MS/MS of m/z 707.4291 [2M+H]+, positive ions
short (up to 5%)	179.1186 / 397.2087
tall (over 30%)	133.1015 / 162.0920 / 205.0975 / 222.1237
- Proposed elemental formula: C21H27N3O2
- Known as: N-{3-[1-({[1-(2,5-dimethylphenyl)ethyl]carbamoyl}amino)ethyl]phenyl}acetamide
- What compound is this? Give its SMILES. CC(=O)Nc1cccc(C(C)NC(=O)NC(C)c2cc(C)ccc2C)c1
- MS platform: Bruker timsTOF Pro 2
- CE: 40 eV
- CCS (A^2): 263.3
